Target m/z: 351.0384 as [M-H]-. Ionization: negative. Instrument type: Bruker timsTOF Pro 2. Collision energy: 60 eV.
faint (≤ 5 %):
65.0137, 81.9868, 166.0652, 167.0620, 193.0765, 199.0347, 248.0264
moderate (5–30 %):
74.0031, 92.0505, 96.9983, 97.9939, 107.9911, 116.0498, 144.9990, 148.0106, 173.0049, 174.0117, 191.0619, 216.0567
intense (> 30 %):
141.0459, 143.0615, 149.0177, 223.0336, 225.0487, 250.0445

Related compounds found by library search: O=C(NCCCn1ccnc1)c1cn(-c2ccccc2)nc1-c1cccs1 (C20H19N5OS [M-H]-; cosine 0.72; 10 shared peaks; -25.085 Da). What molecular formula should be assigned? C17H12N4OS2. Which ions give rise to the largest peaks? 225.0487 C13H9N2S-, 149.0177 C7H5N2S-, 141.0459 C9H5N2-. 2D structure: s1cccc1-c1nn(-c2ccccc2)cc1C(=O)Nc1nccs1.
